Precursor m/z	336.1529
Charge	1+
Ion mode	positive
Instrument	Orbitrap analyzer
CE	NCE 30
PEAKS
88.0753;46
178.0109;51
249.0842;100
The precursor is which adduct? [M+H]+. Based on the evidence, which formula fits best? C14H20F3N3O3. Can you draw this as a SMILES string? Cc1noc(C(F)(F)F)c1C(=O)NCC(C)(C)N1CCOCC1.
